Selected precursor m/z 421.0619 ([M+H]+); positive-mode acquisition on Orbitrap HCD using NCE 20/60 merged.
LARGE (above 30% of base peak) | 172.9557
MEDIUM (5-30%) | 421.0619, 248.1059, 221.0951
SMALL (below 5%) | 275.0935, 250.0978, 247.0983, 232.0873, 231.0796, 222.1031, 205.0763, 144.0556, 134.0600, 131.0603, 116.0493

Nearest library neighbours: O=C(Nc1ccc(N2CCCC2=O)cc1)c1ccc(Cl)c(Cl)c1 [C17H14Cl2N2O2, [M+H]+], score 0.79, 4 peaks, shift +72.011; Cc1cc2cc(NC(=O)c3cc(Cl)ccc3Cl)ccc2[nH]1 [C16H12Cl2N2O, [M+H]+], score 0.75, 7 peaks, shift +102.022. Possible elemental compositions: C22H14Cl2N4O (+0.4 ppm), C13H12F4N8S2 (-3.9 ppm), C20H12N4O5S (+4.2 ppm); 160 CHNOPSFCl formulas within 5 ppm. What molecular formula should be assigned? C22H14Cl2N4O. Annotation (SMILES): c1c(-c2n[nH]c3ccc(NC(=O)c4c(Cl)cccc4Cl)cc23)ccc2[nH]ccc12. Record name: MD2-TLR4-IN-1.
